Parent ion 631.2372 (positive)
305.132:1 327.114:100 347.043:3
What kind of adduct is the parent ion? [2M+Na]+
Based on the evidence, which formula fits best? C16H20N2O2S
Annotated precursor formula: C32H40N4NaO4S2+
Top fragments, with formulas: 327.114 C16H20N2NaO2S+
Which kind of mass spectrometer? Bruker timsTOF Pro 2
Energy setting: 20 eV
Collision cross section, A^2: 237.6
